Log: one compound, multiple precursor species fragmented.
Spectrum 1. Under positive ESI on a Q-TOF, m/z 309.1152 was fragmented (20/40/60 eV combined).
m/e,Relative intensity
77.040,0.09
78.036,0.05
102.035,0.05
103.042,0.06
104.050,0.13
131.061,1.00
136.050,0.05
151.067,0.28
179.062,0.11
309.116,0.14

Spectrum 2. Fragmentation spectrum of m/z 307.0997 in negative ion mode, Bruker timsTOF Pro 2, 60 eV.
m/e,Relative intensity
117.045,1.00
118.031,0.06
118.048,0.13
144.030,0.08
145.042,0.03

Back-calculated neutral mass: 308.1079 from 309.1152 as [M+H]+; 308.1070 from 307.0997 as [M-H]-.
Composition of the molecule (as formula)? C17H13FN4O. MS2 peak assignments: from the [M-H]- precursor, 117.045 C7H5N2-. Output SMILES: Cc1ccc(-c2noc(CNc3ccc(C#N)cc3)n2)cc1F. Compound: 4-({[3-(3-fluoro-4-methylphenyl)-1,2,4-oxadiazol-5-yl]methyl}amino)benzonitrile.
